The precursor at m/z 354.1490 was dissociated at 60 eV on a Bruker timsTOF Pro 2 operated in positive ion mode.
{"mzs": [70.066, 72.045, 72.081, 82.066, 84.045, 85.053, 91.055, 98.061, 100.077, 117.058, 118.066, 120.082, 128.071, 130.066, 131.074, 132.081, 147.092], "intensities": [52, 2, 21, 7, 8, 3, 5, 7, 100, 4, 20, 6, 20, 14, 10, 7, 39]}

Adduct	[M+H]+
Formula	C16H23N3O4S
Smiles	CN1CCOC(C(=O)N2CCN(S(C)(=O)=O)c3ccccc3C2)C1
Name	1-methanesulfonyl-4-(4-methylmorpholine-2-carbonyl)-2,3,4,5-tetrahydro-1H-1,4-benzodiazepine
